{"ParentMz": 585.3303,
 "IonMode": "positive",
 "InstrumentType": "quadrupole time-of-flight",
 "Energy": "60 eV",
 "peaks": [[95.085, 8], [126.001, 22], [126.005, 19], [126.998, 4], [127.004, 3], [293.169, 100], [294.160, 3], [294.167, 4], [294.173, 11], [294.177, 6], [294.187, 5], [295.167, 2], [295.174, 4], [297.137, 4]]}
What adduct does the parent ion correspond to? [2M+H]+
Give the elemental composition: C16H24N2OS
Assigned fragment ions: 293.169 C16H25N2OS+, 126.998 C4H3N2OS+, 126.001 C5H4NOS+, 95.085 C7H11+
Proposed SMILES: Cc1nscc1C(=O)N1CCCC2(CCCCCC2)C1
